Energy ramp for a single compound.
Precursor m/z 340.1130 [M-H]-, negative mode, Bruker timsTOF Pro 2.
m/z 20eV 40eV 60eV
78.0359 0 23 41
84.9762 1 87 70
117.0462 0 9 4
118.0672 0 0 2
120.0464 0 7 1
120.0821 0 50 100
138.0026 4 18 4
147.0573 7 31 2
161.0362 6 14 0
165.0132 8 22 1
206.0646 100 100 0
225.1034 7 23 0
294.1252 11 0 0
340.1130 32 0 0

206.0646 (C11H12NOS-) dominates at low energy and 120.0821 (C8H10N-) at high energy.
formula: C18H19N3O2S
smiles: Cc1ccc(NC(=O)C2CSCN2C(=O)c2cccnc2)cc1C
name: N-(3,4-dimethylphenyl)-3-(pyridine-3-carbonyl)-1,3-thiazolidine-4-carboxamide
